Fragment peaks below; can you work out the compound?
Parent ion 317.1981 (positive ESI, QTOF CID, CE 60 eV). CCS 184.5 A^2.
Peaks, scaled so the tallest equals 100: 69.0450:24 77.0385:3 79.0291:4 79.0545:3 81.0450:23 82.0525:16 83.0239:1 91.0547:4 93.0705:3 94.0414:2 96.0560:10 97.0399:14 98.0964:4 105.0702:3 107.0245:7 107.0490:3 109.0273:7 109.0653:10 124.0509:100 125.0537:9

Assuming [M+H]+, what neutral mass results? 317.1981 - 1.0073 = 316.1908 Da.
Of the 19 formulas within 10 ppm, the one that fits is C17H24N4O2 (+2.8 ppm, RDBE 8).
Here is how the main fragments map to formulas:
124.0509 C5H6N3O+, loss of C12H19NO
109.0653 C7H9O+, loss of C10H16N4O
107.0245 C5H3N2O+, loss of C12H22N2O
98.0964 C6H12N+, loss of C11H13N3O2
96.0560 C4H6N3+, loss of C13H19NO2
91.0547 C7H7+, loss of C10H18N4O2
82.0525 C4H6N2+, loss of C13H19N2O2
81.0450 C4H5N2+, loss of C13H20N2O2
69.0450 C3H5N2+, loss of C14H20N2O2
Interpreted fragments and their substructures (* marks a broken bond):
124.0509 *C(=O)Nc1cnn(C)c1
109.0653 *C(*)c1ccc(CC)o1
98.0964 *C1CC(C)CCN1*
96.0560 *Nc1cnn(C)c1
With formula C17H24N4O2, the structure that explains the spectrum is CCc1ccc(C2CC(C)CCN2C(=O)Nc2cnn(C)c2)o1.
